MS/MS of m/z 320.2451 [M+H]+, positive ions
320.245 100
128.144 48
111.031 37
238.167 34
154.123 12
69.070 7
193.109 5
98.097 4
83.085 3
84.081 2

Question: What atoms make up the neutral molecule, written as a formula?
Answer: C17H29N5O
Question: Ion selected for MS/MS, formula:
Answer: C17H30N5O+
Question: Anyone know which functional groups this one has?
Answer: urea
Question: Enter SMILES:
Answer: CCC1CCCN(C(=O)Nc2ncn(C3CCCCC3)n2)CC1
Question: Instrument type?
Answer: Bruker timsTOF Pro 2
Question: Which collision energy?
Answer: stepped 20/40/60 eV
Question: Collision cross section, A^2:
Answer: 187.5
